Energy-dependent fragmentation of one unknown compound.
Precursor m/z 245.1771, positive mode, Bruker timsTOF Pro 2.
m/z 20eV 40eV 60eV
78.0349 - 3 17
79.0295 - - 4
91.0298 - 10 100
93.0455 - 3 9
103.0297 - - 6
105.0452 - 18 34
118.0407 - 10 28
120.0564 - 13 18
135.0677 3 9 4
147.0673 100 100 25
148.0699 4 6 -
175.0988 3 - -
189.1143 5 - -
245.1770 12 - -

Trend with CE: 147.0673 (C7H7N4+) dominant early, 91.0298 (C5H3N2+) dominant late.
{"adduct": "[M+H]+", "fragments": "147.0673 C7H7N4+; 120.0564 C6H6N3+; 118.0407 C6H4N3+; 105.0452 C6H5N2+; 91.0298 C5H3N2+; 78.0349 C5H4N+", "formula": "C14H20N4", "smiles": "Cc1cc(C#N)nc(N2CC(C)(C)C2C(C)C)n1"}
